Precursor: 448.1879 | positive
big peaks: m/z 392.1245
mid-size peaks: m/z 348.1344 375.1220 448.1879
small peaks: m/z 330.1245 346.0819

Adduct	[M+H]+
Formula	C25H25N3O5
Neutral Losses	C4H8 (butene) to 392.1245
Smiles	CCC1(O)C(=O)OCc2c1cc1n(c2=O)Cc2c-1nc1ccccc1c2C=NOC(C)(C)C
Name	Gimatecan
Instrument	Orbitrap ID-X
Collision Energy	NCE 30%
